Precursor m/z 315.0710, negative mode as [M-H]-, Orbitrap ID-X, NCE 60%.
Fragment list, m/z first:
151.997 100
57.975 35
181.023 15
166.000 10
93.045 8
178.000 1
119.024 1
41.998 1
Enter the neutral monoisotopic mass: 316.0794
Possible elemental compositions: C18H12N4S (0.0 ppm), C13H15F2N2O3P (-1.8 ppm), C7H12ClF3N8O (+2.6 ppm), C15H13FN4OS (-3.6 ppm), C7H15ClF2N8S (-4.5 ppm); 34 CHNOPSFCl formulas within 5 ppm
Determine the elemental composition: C15H13FN4OS
SMILES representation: c1(N(C)CC(=O)Nc2cccnc2)nc2c(F)cccc2s1
